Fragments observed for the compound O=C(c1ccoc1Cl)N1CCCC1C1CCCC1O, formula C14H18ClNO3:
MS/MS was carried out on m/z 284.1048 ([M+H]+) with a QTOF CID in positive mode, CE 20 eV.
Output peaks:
tall: 266.0948 [C14H17ClNO2+]	128.9743 [C5H2ClO2+]
medium: 198.0323 [C9H9ClNO2+]	121.1017 [C9H13+]	284.1057 [C14H19ClNO3+]
short: 146.0008 [C5H5ClNO2+]
